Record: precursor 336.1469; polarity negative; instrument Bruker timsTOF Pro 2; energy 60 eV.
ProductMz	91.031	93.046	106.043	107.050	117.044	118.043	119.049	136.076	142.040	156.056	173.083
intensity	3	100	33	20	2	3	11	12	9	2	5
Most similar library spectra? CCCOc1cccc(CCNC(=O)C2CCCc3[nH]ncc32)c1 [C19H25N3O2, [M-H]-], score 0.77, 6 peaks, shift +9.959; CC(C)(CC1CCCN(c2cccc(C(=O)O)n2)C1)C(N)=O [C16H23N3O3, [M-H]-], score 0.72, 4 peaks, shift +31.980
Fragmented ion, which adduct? [M-H]-
Determine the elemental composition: C18H19N5O2
What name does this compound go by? 1-[2-(3-hydroxyphenyl)ethyl]-3-[3-methyl-1-(pyridin-2-yl)-1H-pyrazol-5-yl]urea
Please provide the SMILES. Cc1cc(NC(=O)NCCc2cccc(O)c2)n(-c2ccccn2)n1
